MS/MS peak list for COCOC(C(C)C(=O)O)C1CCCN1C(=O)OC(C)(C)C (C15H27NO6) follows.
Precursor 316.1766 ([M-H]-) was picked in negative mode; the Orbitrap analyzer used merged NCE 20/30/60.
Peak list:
strong (>30%): 316.1754
medium (5-30%): 41.9980 136.0760 154.0865 180.0657 254.1389
weak (<5%): 57.0340 73.0652 75.0081 108.0812 210.1487 216.1232
